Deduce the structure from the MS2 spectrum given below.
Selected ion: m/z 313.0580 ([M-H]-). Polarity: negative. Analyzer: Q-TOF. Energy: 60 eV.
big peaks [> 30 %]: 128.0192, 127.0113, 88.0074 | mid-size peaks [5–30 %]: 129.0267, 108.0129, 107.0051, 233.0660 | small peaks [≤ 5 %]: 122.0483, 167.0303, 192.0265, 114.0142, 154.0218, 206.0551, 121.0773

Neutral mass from [M-H]-: 313.0580 + 1.0073 = 314.0653 Da.
Taking C12H12F2N4O2S from the 73 candidates at 10 ppm (+1.2 ppm error, RDBE 8).
Main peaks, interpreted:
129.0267 C5H3F2N2-, loss of C7H8N2O2S
127.0113 C5HF2N2-, loss of C7H10N2O2S
107.0051 C5FN2-, loss of C7H11FN2O2S
Fragment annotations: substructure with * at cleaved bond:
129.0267 *Nc1cc(F)nc(F)c1
127.0113 *Nc1cc(F)nc(F)c1
Conclusion: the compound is Cn1nc(C2CC2)cc1S(=O)(=O)Nc1cc(F)nc(F)c1, formula C12H12F2N4O2S.
